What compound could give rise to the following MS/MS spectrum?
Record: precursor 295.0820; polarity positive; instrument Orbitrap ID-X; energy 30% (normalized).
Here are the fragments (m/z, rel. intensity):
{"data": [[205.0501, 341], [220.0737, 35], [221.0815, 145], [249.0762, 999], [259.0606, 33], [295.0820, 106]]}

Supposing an [M+H]+ ion, M works out to 295.0820 - 1.0073 = 294.0747 Da.
Q: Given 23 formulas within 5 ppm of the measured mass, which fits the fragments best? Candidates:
C9H11N8O2P +1.6 ppm, 66%
C10H10F4N4O2 +2.5 ppm, 64%
C14H14O7 +2.6 ppm, 98%
C12H16F2O4S +3.4 ppm, 66%
Formula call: C14H14O7 | +2.6 ppm | RDBE 8
Fragment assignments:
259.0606 C14H11O5+, loss of two waters (H4O2)
249.0762 C13H13O5+, loss of formic acid (or H2O + CO) (CH2O2)
221.0815 C12H13O4+, loss of C2H2O3
220.0737 C12H12O4+, loss of C2H3O3
205.0501 C11H9O4+, loss of C3H6O3
Here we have 3-(6,8-Dimethoxy-1-oxoisochromen-3-yl)-2-hydroxypropanoic acid, C14H14O7, whose SMILES is C(O)(Cc1cc2cc(OC)cc(OC)c2c(=O)o1)C(=O)O.
Name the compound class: Phenylpropanoids and polyketides > Isocoumarins and derivatives
